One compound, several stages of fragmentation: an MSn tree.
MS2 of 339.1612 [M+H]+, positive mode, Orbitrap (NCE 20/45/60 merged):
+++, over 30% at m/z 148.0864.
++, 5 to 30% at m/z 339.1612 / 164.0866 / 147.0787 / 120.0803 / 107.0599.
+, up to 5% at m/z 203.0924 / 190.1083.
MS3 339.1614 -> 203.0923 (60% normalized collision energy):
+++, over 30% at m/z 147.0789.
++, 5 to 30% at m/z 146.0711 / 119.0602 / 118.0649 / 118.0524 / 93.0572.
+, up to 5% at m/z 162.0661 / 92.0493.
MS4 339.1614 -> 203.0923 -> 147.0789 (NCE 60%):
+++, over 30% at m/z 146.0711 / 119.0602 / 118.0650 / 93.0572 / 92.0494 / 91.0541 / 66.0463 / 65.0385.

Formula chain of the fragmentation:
C19H20FN4O+ -(C9H9F)-> C10H11N4O+ -(C2H2NO)-> C8H9N3+
MolecularFormula: C19H19FN4O. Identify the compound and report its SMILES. Cc1cc(C(=O)N2CCc3cc(F)cc(C)c3C2)c2c(C)[nH]nc2n1.
